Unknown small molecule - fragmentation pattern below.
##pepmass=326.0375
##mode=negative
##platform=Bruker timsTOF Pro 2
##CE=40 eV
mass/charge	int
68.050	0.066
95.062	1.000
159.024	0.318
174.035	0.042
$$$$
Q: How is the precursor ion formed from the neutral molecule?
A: [M-H]-
Q: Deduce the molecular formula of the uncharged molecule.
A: C13H14ClN3O3S
Q: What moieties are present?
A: sulfonamide, benzene ring, pyrazole, aryl chloride
Q: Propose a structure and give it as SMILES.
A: Cc1cnn(C)c1S(=O)(=O)NC1COc2cccc(Cl)c21
